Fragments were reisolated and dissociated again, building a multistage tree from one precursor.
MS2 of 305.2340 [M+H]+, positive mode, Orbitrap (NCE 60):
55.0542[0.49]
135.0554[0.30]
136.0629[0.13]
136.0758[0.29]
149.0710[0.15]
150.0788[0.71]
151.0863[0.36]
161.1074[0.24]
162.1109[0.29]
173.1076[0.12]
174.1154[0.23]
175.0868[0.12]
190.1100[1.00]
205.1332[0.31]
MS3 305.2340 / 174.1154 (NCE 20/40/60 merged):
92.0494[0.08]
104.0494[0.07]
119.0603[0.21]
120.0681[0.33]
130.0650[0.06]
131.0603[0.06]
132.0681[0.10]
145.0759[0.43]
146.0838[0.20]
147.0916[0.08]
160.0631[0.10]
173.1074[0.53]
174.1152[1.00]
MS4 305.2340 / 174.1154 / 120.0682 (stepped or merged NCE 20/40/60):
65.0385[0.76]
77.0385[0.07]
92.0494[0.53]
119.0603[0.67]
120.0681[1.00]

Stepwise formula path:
C17H29N4O+, minus C6H15N2O gives C11H14N2+, minus C4H6 gives C7H8N2+
1. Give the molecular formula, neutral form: C17H28N4O
2. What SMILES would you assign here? COc1cc(N2CCC(N3CCN(C)CC3)CC2)ccc1N
